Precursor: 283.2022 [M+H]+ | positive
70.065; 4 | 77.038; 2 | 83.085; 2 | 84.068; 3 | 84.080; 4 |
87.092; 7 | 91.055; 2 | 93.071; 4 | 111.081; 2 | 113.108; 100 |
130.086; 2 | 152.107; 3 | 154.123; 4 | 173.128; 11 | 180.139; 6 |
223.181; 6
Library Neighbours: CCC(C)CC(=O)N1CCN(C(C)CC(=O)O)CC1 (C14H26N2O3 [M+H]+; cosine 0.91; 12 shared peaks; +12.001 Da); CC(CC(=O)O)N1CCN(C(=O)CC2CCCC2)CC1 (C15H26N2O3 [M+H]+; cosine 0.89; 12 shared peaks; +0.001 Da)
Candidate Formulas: C8H26N8OS (-0.4 ppm), C15H26N2O3 (+2.1 ppm), C13H23FN6 (-6.7 ppm); 10 CHNOPSFCl formulas within 10 ppm
Formula: C15H26N2O3
Fragments: 223.181 C13H23N2O+, 180.139 C11H18NO+, 173.128 C8H17N2O2+, 113.108 C6H13N2+, 93.071 C7H9+, 87.092 C4H11N2+, 84.080 C5H10N+, 70.065 C4H8N+
Neutral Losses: C2H4O2 (acetic acid) to 223.181
Rdbe: 4
Groups: carboxylic acid; amide; tertiary amine; piperazine
Name: 3-[4-(3-cyclobutylpropanoyl)piperazin-1-yl]butanoic acid
Smiles: CC(CC(=O)O)N1CCN(C(=O)CCC2CCC2)CC1
Instrument: Bruker timsTOF Pro 2
Collision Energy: 40 eV
Ccs: 175.2
